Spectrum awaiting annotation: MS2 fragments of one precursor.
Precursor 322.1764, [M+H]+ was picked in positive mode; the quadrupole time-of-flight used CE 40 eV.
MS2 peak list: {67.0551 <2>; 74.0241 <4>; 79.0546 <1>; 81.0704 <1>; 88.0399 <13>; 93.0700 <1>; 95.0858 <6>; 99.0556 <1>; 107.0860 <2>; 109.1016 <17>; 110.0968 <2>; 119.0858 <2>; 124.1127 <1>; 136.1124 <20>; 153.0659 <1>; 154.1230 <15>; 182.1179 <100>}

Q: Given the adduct [M+H]+, what is the neutral mass? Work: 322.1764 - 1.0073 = 321.1691 Da.
Of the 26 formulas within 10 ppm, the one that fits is C16H23N3O4 (+0.8 ppm, RDBE 7).
Fragment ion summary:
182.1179 C10H16NO2+, loss of C6H8N2O2
154.1230 C9H16NO+, loss of C7H8N2O3
136.1124 C9H14N+, loss of C7H10N2O4
109.1016 C8H13+, loss of C8H11N3O4
95.0858 C7H11+, loss of C9H13N3O4
88.0399 C3H6NO2+, loss of C13H18N2O2
74.0241 C2H4NO2+, loss of C14H20N2O2
Annotation: Cc1cc(NC(=O)CCN2C(C(=O)O)CC3CCCCC32)no1, C16H23N3O4
